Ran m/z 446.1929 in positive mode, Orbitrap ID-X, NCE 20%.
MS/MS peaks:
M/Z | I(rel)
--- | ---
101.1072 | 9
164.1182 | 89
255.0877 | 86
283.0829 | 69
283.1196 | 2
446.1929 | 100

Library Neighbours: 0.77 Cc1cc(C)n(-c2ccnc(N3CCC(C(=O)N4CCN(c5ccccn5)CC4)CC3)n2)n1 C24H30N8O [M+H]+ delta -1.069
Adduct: [M+H]+
Formula: C23H23N7O3
Rdbe: 16
Smiles: C(C(=O)N1CCN(c2ccccn2)CC1)n1ncn2nc(-c3ccc(OC)cc3)cc2c1=O
